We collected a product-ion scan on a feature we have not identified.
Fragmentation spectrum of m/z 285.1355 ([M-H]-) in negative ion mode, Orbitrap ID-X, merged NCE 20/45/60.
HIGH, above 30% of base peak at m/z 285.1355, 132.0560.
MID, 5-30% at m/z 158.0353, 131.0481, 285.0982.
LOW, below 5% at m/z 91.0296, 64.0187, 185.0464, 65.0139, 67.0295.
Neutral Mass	286.1430
Precursor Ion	C15H17N4O2-
Fragments	185.0464 C9H5N4O-, 158.0353 C8H4N3O-, 132.0560 C7H6N3-, 131.0481 C7H5N3-, 64.0187 C4H2N-
Formula	C15H18N4O2
Rdbe	9
Groups	amide; aniline nitrogen; pyridine; pyrazole
Name	5-amino-N-{2,2-dimethyl-3-oxabicyclo[3.1.0]hexan-1-yl}pyrazolo[1,5-a]pyridine-3-carboxamide
Smiles	CC1(C)OCC2CC21NC(=O)c1cnn2ccc(N)cc12
